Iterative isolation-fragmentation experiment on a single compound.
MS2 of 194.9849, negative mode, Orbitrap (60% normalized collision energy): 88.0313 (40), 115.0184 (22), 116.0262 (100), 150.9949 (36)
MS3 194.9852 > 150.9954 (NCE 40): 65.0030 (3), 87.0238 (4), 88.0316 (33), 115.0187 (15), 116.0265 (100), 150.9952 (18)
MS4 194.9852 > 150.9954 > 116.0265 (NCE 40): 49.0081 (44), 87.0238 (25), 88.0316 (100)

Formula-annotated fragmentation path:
C9H4ClO3- -(CO2)-> C8H4ClO- -(Cl)-> C8H4O-
Question: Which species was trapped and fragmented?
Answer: [M-H]-
Question: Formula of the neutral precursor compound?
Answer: C9H5ClO3
Question: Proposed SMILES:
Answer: C(=O)(O)c1c(Cl)oc2ccccc12
